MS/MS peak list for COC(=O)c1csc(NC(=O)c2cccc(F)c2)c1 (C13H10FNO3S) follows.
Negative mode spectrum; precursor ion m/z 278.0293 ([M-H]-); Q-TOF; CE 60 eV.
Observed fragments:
#mz;Abundance;ion
95.9916;100;C4H2NS-
114.9868;21;
84.9757;17;
127.0024;12;
80.9805;11;C4HS-
75.0243;10;C6H3-
111.9867;10;C4H2NOS-
